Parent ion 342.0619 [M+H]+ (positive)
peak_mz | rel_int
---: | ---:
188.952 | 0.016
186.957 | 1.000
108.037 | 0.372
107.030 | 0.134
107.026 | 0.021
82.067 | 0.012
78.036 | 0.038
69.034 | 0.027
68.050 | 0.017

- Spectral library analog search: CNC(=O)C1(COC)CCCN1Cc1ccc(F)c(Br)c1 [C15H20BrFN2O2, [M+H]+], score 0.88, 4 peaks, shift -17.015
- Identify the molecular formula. C14H17BrFN3O
- Top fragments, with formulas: 186.957 C7H5BrF+; 108.037 C7H5F+; 107.030 C7H4F+
- Any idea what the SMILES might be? N(C(=O)N(C)Cc1ccc(F)cc1Br)C1C2CNCC21
- Which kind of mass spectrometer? Bruker timsTOF Pro 2
- Which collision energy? 60 eV
- Collision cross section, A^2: 165.4
